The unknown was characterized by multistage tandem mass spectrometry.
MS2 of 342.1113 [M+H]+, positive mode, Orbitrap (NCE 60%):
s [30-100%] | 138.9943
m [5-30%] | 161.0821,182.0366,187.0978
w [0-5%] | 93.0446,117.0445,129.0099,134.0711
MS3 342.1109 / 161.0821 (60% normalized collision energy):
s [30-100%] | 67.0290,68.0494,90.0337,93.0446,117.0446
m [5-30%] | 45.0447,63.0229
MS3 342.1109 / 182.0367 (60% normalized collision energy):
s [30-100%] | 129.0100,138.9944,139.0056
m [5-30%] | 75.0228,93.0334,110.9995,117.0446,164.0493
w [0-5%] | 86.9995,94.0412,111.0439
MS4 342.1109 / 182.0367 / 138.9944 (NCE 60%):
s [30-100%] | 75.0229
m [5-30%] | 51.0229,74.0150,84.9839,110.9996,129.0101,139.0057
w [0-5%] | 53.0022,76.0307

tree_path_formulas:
C17H17ClN5O+, minus C9H8ClNO gives C8H9N4+
C17H17ClN5O+, minus C8H8N4 gives C9H9ClNO+, minus C2H5N gives C7H4ClO+
- Anyone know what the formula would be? C17H16ClN5O
- Translate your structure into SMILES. O=C(NCCNc1cc(-n2cccc2)ncn1)c1ccccc1Cl
